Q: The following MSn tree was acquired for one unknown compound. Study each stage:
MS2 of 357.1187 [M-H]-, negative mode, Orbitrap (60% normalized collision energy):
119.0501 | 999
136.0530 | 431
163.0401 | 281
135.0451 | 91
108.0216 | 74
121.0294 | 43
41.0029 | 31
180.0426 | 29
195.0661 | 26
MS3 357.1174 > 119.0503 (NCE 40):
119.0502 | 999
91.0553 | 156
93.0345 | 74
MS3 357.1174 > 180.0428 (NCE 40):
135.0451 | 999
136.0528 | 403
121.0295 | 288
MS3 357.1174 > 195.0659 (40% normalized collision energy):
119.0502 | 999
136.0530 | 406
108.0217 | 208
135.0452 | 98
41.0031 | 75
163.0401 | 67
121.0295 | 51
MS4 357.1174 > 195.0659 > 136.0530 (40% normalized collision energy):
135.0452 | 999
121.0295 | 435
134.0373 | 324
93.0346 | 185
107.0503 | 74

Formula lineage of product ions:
C16H21O9- -(C8H14O8)-> C8H7O-
C16H21O9- -(C7H13O5)-> C9H8O4-
C16H21O9- -(C6H10O5)-> C10H11O4- -(C2H3O2)-> C8H8O2-
- Which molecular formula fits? C16H22O9
- Translate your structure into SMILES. COc1c(CCC(=O)O)cccc1OC1OC(CO)C(O)C(O)C1O
